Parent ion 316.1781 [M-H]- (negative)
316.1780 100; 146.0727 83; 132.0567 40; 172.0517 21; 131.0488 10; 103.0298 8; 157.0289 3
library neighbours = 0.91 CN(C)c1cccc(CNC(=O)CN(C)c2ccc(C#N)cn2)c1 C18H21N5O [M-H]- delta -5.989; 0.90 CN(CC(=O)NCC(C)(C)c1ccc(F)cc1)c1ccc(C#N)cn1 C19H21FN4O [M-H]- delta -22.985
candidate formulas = C16H23N5O2 (+0.6 ppm), C13H24FN5O3 (-3.0 ppm), C11H24ClN9 (+3.3 ppm), C15H27NO6 (+4.9 ppm), C13H27N5O2S (-10.0 ppm); 15 CHNOPSFCl formulas within 10 ppm
formula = C16H23N5O2
fragments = 172.0517 C9H6N3O-, 146.0727 C8H8N3-, 132.0567 C7H6N3-, 103.0298 C6H3N2-
groups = amide, nitrile, pyridine
smiles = O=C(C(NC(=O)CN(C)c1ccc(C#N)cn1)C(C)C)N(C)C
name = 2-{2-[(5-cyanopyridin-2-yl)(methyl)amino]acetamido}-N,N,3-trimethylbutanamide
instrument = Bruker timsTOF Pro 2
collision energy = 20 eV
ccs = 176.9
